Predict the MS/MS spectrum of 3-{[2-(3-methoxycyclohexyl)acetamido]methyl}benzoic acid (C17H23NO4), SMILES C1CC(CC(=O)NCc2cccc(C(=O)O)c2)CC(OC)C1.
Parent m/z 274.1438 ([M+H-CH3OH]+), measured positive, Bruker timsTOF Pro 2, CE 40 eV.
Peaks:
{77.0388, 6} [C6H5+] {79.0544, 7} [C6H7+] {81.0706, 6} [C6H9+] {91.0551, 3} [C7H7+] {95.0870, 4} [C7H11+] {107.0498, 8} [C7H7O+] {119.0496, 9} [C8H7O+] {135.0449, 100} [C8H7O2+]
CCS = 166.2
